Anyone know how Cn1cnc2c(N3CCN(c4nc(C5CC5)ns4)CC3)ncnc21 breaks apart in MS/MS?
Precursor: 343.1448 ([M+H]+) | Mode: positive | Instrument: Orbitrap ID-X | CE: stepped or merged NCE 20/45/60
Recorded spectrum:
#1 127.032 : 4
#2 149.082 : 5
#3 168.059 : 9
#4 176.093 : 80
#5 202.109 : 21
#6 217.120 : 4
#7 259.076 : 4
#8 343.145 : 100
